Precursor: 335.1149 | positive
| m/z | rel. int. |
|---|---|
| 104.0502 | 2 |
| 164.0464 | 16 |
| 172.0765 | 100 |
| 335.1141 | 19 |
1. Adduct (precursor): [M+H]+
2. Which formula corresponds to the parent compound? C18H14N4O3
3. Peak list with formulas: 172.0765 C11H10NO+, 164.0464 C7H6N3O2+
4. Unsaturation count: 14
5. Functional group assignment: benzene ring; pyridine
6. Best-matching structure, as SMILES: Cc1oc(-c2ccccc2)nc1Cn1c(-c2cccnc2)noc1=O
7. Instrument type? Bruker timsTOF Pro 2
8. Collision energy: 20 eV
9. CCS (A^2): 177.3
